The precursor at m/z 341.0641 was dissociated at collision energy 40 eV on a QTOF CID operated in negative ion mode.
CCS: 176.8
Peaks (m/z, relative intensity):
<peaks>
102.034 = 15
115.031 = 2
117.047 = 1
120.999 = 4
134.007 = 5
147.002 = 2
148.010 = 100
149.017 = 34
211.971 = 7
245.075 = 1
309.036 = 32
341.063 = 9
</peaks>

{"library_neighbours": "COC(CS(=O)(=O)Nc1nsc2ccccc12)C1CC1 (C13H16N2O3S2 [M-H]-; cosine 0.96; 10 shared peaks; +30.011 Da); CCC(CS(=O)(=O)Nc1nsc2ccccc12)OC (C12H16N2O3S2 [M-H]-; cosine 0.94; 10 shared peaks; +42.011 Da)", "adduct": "[M-H]-", "neutral_mass": "342.0708", "formula": "C14H18N2O4S2", "precursor_ion": "C14H17N2O4S2-", "fragments": "309.036 C13H13N2O3S2-; 149.017 C7H5N2S-; 148.010 C7H4N2S-", "groups": "methoxy; sulfonamide; benzene ring", "smiles": "COC(CS(=O)(=O)Nc1nsc2ccccc12)C1CCOC1", "name": "N-(1,2-benzothiazol-3-yl)-2-methoxy-2-(oxolan-3-yl)ethane-1-sulfonamide"}
